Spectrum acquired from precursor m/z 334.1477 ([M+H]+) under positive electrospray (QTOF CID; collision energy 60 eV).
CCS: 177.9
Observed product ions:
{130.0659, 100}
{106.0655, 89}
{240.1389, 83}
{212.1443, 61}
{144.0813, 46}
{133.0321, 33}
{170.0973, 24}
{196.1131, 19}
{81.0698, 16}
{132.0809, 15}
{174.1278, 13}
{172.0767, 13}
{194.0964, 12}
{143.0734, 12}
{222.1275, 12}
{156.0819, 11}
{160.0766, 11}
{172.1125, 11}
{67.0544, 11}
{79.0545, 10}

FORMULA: C18H23NO3S
SMILES: O=C(CC1CCS(=O)(=O)C1)N1CC2(CCCC2)c2ccccc21
